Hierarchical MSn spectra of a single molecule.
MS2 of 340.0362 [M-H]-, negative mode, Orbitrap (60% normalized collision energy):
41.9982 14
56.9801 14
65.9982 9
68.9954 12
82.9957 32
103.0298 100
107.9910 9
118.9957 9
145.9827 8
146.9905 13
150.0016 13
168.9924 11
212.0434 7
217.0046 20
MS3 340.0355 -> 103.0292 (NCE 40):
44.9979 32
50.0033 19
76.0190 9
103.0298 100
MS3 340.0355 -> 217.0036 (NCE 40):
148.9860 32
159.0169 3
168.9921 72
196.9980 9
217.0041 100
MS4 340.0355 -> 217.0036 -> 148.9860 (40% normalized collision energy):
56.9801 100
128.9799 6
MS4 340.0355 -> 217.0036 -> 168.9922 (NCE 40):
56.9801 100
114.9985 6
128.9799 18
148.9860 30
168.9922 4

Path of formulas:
C14H9F3N3O2S- -(C8H6F3NO2S)-> C6H3N2-
C14H9F3N3O2S- -(C6H5NO2)-> C8H4F3N2S- -(FHN2)-> C8H3F2S-
Which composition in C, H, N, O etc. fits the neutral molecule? C14H10F3N3O2S. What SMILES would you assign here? c1ncccc1C(=O)NN=C(CC(=O)c1cccs1)C(F)(F)F.
